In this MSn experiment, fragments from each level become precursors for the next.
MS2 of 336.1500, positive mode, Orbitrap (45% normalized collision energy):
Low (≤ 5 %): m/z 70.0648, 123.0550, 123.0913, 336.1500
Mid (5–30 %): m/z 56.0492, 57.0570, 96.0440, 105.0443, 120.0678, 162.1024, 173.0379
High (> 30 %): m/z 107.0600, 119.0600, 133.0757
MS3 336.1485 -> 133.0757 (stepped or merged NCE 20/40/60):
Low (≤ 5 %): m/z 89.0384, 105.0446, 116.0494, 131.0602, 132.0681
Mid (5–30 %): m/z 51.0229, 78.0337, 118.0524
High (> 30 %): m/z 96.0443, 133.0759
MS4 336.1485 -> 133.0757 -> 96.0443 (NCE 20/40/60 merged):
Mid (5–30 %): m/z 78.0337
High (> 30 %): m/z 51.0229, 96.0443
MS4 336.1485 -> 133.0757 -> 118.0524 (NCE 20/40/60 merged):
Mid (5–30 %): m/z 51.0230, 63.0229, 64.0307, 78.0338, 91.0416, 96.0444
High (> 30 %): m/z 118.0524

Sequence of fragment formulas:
C15H22N5O2S+ -(C7H13N3O2S)-> C8H9N2+ -(CH3)-> C7H6N2+
What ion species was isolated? [M+H]+. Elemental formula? C15H21N5O2S. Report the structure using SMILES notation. Cc1nn(C)c(C)c1S(=O)(=O)N(C)C1CN(c2ccccn2)C1.
